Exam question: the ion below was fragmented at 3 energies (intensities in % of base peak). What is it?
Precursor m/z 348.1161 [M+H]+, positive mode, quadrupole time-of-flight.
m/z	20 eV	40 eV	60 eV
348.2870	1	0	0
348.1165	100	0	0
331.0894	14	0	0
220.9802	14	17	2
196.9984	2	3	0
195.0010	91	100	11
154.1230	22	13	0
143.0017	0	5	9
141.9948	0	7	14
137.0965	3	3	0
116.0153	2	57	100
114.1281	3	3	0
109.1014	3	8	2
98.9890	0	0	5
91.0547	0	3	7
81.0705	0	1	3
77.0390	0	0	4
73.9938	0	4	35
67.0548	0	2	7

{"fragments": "331.0894 C12H19N4O3S2+, 220.9802 C4H5N4O3S2+, 154.1230 C9H16NO+", "formula": "C12H21N5O3S2", "smiles": "CS(=O)(=O)Nc1nnc(NC(=O)C2CCCCCCC2N)s1", "name": "2-amino-N-(5-methanesulfonamido-1,3,4-thiadiazol-2-yl)cyclooctane-1-carboxamide"}
